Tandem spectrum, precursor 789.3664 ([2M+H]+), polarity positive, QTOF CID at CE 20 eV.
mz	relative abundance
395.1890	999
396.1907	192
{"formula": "C22H23FN4O2", "precursor_ion": "C44H47F2N8O4+", "rdbe": "13"}
